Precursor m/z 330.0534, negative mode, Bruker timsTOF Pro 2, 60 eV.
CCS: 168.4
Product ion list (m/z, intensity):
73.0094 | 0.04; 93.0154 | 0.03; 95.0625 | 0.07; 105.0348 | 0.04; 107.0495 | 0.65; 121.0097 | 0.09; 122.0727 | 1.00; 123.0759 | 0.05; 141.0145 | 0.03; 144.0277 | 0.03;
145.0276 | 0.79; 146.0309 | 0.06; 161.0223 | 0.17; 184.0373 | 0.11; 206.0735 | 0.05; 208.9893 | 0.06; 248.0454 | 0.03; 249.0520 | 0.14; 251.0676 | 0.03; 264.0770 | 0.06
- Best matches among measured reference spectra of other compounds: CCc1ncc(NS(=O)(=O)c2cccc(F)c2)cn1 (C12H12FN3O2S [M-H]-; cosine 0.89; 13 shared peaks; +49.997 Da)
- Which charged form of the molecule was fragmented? [M-H]-
- neutral_monoisotopic_mass: 331.0602
- So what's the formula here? C13H12F3N3O2S
- Give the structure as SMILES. CCc1ncc(NS(=O)(=O)c2cccc(C(F)(F)F)c2)cn1
